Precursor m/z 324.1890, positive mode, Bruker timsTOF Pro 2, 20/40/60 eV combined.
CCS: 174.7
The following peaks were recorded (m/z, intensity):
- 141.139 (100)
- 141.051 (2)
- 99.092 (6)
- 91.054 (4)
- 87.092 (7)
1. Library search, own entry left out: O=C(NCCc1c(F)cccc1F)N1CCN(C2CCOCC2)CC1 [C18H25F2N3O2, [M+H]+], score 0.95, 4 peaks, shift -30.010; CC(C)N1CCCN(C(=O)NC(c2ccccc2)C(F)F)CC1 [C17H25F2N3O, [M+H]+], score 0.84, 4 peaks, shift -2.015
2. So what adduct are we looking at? [M+H]+
3. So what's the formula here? C17H23F2N3O
4. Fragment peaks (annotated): 141.139 C8H17N2+, 99.092 C5H11N2+, 91.054 C7H7+, 87.092 C4H11N2+
5. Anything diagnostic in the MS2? 91.054 = benzyl/tropylium
6. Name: 4-cyclobutyl-N-(2,2-difluoro-1-phenylethyl)piperazine-1-carboxamide
7. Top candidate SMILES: O=C(NC(c1ccccc1)C(F)F)N1CCN(C2CCC2)CC1
